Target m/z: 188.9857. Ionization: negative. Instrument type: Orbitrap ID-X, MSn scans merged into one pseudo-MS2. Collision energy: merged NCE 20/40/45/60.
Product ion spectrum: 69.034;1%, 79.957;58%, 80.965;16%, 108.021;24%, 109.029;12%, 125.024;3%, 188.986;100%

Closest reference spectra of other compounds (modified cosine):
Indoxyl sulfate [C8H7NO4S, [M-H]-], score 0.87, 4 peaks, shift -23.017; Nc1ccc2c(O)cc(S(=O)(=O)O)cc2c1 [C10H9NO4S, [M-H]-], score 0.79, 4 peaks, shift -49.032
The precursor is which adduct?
[M-H]-
Formulas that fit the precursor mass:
C4H8F2O2S2 (-2.1 ppm), C6H6O5S (-3.3 ppm), C7H7FOS2 (+3.9 ppm); 5 CHNOPSFCl formulas within 5 ppm
Formula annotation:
C6H6O5S
Characteristic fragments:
79.957 = SO3 radical anion
Any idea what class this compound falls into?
Benzenoids > Benzene and substituted derivatives > Benzenesulfonic acids and derivatives
Proposed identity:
2,5-Dihydroxybenzenesulfonic Acid
SMILES:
O=S(=O)(O)c1cc(O)ccc1O
